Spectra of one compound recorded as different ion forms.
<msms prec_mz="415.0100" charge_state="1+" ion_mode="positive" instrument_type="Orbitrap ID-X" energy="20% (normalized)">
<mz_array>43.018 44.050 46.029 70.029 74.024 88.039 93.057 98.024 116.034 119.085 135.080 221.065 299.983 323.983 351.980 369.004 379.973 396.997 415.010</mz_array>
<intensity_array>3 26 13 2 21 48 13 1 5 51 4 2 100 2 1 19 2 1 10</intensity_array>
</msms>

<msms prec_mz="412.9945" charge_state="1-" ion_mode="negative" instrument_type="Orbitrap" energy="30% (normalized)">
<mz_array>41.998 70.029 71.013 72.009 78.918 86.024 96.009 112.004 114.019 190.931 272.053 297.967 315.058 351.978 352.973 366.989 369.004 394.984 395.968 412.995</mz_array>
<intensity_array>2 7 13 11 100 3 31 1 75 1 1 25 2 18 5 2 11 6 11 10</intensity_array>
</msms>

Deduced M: 414.0027 from 415.0100 as [M+H]+, 414.0018 from 412.9945 as [M-H]-.
- From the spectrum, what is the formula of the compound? C16H13BrF2N2O4
- Formula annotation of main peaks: from the [M+H]+ precursor, 369.004 C15H12BrF2N2O2+, 299.983 C12H9BrF2NO+, 88.039 C3H6NO2+, 74.024 C2H4NO2+, 44.050 C2H6N+
- SMILES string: NC(CC(=O)Nc1ccc(Oc2cc(F)c(F)cc2Br)cc1)C(=O)O
